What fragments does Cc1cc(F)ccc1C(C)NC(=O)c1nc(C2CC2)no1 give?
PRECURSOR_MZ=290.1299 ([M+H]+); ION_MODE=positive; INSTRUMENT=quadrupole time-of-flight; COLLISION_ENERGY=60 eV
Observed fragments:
strong (>30%): 115.055 | medium (5-30%): 133.044, 135.062, 109.045, 91.053, 137.077, 117.070, 96.037, 91.056, 74.017
